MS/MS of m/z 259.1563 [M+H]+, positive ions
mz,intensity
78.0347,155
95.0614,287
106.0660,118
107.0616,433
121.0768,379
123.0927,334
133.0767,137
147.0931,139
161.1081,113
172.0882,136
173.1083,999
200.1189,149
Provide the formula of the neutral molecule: C14H18N4O. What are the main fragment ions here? 173.1083 C11H13N2+, 121.0768 C7H9N2+, 107.0616 C6H7N2+. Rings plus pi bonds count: 8. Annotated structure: C1(Cc2noc(C)n2)CCCN(c2ccccn2)C1. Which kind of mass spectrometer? Bruker timsTOF Pro 2. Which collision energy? 40 eV. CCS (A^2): 154.8.
